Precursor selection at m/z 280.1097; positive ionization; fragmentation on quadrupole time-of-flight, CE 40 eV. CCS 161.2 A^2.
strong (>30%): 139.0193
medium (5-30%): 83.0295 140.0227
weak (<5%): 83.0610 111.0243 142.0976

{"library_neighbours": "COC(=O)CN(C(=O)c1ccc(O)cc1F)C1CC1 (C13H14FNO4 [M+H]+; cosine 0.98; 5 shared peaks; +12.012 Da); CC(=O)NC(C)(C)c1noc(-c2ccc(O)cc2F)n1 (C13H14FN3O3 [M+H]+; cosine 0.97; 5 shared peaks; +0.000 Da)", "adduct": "[M+H]+", "candidate_formulas": "C13H14FN3O3 (+1.8 ppm), C11H16F3N3S (+2.6 ppm), C9H18F4NO2P (+4.6 ppm), C7H16F3N3O5 (-6.4 ppm), C21H13N (-8.5 ppm); 25 CHNOPSFCl formulas within 10 ppm", "formula": "C13H14FN3O3", "fragments": "139.0193 C7H4FO2+, 111.0243 C6H4FO+, 83.0295 C5H4F+", "rdbe": "8", "smiles": "CCC(NC(=O)c1c(O)cccc1F)c1noc(C)n1"}
